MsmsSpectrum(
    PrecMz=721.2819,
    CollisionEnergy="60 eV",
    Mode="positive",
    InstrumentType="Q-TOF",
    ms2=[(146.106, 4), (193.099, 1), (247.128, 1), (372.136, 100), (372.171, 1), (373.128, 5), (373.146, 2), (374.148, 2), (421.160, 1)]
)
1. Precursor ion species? [2M+Na]+
2. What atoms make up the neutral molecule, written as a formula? C17H23N3O3S
3. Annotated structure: COCc1nc(OC)c2c(C)c(C(=O)N3CCCCCC3)sc2n1
